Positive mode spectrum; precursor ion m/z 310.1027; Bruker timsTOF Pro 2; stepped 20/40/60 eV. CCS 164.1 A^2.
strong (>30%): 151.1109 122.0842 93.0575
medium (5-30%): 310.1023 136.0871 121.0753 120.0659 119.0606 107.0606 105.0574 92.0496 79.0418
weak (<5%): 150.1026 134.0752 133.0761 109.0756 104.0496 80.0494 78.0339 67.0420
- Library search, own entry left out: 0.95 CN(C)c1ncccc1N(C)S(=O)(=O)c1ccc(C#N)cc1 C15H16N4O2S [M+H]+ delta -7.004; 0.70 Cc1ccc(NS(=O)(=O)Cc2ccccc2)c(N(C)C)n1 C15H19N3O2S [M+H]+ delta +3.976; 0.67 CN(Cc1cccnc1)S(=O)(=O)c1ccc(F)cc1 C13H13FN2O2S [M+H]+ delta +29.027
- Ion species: [M+H]+
- Candidate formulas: C14H16FN3O2S (+2.3 ppm), C11H20ClF4NS (+4.2 ppm), C6H15ClF3N7O2 (+8.5 ppm), C9H14F3N7S (-9.5 ppm); 45 CHNOPSFCl formulas within 10 ppm
- Best-fit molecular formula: C14H16FN3O2S
- Parent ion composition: C14H17FN3O2S+
- Assign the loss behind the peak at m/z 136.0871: C7H7FO2S
- SMILES: CN(C)c1ncccc1N(C)S(=O)(=O)c1ccc(F)cc1
- Name: N-[2-(dimethylamino)pyridin-3-yl]-4-fluoro-N-methylbenzene-1-sulfonamide
